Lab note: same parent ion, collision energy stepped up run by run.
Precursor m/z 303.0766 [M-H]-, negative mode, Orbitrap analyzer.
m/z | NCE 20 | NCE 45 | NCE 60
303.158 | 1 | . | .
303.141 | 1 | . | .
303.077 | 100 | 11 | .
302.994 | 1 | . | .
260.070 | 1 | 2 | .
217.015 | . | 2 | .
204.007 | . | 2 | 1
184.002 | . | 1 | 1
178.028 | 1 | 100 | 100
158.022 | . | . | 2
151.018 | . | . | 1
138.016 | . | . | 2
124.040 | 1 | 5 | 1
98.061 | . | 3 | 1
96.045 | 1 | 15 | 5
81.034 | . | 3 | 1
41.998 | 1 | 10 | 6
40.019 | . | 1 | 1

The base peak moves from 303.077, C13H11F4N2O2-, at the lowest energy to 178.028, C7H4F4N-, at the highest.
- Annotate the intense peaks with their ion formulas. 178.028 C7H4F4N-; 96.045 C5H6NO-; 41.998 CNO-
- Which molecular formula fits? C13H12F4N2O2
- Structure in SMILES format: O=C1CCCC(C(=O)Nc2ccc(F)c(C(F)(F)F)c2)N1
